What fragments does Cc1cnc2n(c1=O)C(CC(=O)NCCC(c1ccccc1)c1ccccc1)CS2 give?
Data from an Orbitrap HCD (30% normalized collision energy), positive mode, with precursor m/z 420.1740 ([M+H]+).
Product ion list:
**big peaks** 209.038 278.154
**mid-size peaks** 181.043 420.174
**small peaks** 212.144
